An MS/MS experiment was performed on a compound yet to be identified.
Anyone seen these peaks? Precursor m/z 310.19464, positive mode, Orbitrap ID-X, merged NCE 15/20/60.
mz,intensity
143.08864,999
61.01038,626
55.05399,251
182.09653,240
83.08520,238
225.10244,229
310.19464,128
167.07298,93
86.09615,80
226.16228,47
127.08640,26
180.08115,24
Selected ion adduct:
[M+H]+
Identify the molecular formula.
C16H27N3OS
Candidate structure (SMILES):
Cc1nc(C2(NCCSC3CCCCC3)CCCC2)no1
